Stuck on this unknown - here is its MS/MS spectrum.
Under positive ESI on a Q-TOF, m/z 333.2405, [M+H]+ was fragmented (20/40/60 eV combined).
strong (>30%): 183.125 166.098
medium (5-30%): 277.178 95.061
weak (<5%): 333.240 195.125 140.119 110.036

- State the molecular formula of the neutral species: C17H28N6O
- Structure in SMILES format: Cc1n[nH]cc1CNC(=O)Nc1cc(C(C)(C)C)nn1C(C)(C)C
